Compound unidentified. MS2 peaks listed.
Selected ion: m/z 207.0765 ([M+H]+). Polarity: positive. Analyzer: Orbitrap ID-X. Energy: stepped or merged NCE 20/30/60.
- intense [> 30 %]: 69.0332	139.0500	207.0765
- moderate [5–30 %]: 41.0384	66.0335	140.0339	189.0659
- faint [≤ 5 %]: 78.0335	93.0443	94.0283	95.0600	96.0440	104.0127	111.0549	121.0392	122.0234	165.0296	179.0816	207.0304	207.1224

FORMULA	C10H10N2O3
SMILES	O=C(O)c1ccnc(NC(=O)C2CC2)c1
